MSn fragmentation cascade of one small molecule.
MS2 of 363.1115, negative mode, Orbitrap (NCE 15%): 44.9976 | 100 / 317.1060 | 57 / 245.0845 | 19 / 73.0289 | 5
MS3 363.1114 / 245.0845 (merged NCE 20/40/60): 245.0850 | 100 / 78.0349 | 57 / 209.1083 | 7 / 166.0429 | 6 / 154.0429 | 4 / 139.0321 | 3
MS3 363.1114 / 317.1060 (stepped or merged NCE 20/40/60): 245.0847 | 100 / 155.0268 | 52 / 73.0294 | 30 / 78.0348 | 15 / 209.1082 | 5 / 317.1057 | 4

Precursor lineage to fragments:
C18H20ClN2O4-, minus C4H6O4 gives C14H14ClN2-
C18H20ClN2O4-, minus CH2O2 gives C17H18ClN2O2-
1. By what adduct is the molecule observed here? [M+HCOO]-
2. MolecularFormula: C17H19ClN2O2
3. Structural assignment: Cc1cc(OC(C)C(=O)NCc2cccnc2)cc(C)c1Cl
